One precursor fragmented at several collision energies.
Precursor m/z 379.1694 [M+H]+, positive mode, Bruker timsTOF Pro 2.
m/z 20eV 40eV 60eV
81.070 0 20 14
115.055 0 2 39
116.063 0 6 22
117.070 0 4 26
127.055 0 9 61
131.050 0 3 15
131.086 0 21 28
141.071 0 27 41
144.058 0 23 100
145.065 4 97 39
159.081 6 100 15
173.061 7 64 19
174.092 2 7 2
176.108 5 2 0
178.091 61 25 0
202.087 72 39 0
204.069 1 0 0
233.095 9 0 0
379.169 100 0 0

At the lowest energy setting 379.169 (C19H27N2O4S+) is the base peak; at the highest, 144.058 (C10H8O+) is.
1. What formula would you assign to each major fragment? 202.087 C12H12NO2+, 178.091 C7H16NO2S+, 173.061 C11H9O2+, 159.081 C11H11O+, 145.065 C10H9O+, 144.058 C10H8O+, 141.071 C11H9+, 131.086 C10H11+
2. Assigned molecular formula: C19H26N2O4S
3. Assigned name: 4-(4-hydroxyphenyl)-N-(4-methanesulfonylcyclohexyl)-1,2,3,6-tetrahydropyridine-1-carboxamide
4. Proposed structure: CS(=O)(=O)C1CCC(NC(=O)N2CC=C(c3ccc(O)cc3)CC2)CC1
